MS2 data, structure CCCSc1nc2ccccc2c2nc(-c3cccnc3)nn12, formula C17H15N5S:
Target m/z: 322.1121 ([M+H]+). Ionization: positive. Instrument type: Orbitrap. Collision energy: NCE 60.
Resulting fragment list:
mz | 280.066 | 252.059 | 251.051 | 248.093 | 219.079 | 208.087 | 194.084 | 149.017 | 148.022 | 123.014 | 120.056
abundance | 100 | 35 | 16 | 5 | 10 | 21 | 19 | 6 | 15 | 9 | 23
